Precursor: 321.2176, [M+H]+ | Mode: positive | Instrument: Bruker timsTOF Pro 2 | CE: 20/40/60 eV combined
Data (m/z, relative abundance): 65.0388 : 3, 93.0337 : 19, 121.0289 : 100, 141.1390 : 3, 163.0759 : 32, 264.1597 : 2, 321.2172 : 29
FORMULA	C18H28N2O3
SMILES	CC(C)Oc1ccc(C(=O)N2CC(C)N(CCO)C(C)C2)cc1
NAME	2-[(2R,6S)-2,6-dimethyl-4-[4-(propan-2-yloxy)benzoyl]piperazin-1-yl]ethan-1-ol
